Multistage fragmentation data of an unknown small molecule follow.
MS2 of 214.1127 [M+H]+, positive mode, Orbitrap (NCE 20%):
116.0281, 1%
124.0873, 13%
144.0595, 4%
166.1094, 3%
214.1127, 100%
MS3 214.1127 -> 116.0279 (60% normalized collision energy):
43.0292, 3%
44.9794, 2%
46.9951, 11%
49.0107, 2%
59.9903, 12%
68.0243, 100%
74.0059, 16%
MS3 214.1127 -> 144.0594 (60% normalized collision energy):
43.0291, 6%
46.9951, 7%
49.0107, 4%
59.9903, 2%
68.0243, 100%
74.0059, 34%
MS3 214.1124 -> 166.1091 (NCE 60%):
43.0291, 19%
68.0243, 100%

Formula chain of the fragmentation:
C8H16N5S+ -(CH4S)-> C7H12N5+
1. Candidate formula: C8H15N5S
2. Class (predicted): Triazines / 1,3,5-triazines
3. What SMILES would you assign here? CCNc1nc(NCC)nc(SC)n1
4. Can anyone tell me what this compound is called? Simetryn
